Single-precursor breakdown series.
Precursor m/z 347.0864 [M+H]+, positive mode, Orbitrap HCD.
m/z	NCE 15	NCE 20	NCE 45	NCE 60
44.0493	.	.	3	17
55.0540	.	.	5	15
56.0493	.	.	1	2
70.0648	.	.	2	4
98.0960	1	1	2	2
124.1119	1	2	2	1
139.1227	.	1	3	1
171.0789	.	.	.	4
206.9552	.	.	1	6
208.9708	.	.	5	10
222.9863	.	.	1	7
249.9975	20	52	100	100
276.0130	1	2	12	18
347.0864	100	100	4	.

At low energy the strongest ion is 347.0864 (C16H20BrN4+), but at high energy 249.9975 (C10H9BrN3+) outgrows it.
Formula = C16H19BrN4
Name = 6-bromo-4-(4-cyclobutylpiperazin-1-yl)quinazoline
Smiles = Brc1ccc2ncnc(N3CCN(C4CCC4)CC3)c2c1
